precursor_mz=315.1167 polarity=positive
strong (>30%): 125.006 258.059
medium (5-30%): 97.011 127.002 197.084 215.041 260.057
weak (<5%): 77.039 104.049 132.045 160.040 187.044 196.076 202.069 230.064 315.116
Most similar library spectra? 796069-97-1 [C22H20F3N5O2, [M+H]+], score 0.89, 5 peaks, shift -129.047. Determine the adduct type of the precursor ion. [M+H]+. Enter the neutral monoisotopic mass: 314.1089. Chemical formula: C17H18N2O2S. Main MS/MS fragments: 258.059 C14H12NO2S+, 125.006 C6H5OS+, 97.011 C5H5S+. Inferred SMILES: Cc1ccc(C(=O)NC2CC2)cc1NC(=O)c1sccc1C. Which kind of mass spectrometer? Bruker timsTOF Pro 2. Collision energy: 20/40/60 eV combined. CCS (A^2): 179.2.
